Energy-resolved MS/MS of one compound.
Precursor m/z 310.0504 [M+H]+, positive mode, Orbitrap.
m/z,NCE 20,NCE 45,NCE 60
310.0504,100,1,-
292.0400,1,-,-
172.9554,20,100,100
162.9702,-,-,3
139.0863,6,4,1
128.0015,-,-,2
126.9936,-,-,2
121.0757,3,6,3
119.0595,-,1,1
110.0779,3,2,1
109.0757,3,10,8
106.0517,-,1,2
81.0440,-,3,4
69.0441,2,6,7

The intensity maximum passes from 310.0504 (C14H14Cl2N3O+) at low energy to 172.9554 (C7H3Cl2O+) at high energy.
Which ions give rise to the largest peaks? 172.9554 C7H3Cl2O+. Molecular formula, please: C14H13Cl2N3O. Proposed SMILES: O=C(c1ccc(Cl)cc1Cl)N1CC(Cn2ccnc2)C1.
